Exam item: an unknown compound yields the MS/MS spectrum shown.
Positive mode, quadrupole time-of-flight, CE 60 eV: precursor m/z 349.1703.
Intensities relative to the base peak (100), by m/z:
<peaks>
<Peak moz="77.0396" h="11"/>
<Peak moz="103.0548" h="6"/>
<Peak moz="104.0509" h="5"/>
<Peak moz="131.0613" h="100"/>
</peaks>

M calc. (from [M+H]+): 349.1703 - 1.0073 = 348.1630 Da
Formula: C17H24N4O2S, +2.9 ppm, RDBE 8 (one of 55 candidates at 10 ppm).
Subformula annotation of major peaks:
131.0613 C8H7N2+, loss of C9H18N2O2S
77.0396 C6H5+, loss of C11H20N4O2S; phenyl
Fragment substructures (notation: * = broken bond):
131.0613 *Cc1ccc2cn[nH]c2c1
Annotated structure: 4-{1-[(1H-indazol-6-yl)methyl]piperidin-4-yl}-1lambda6-thiomorpholine-1,1-dione (C17H24N4O2S), O=S1(=O)CCN(C2CCN(Cc3ccc4cn[nH]c4c3)CC2)CC1
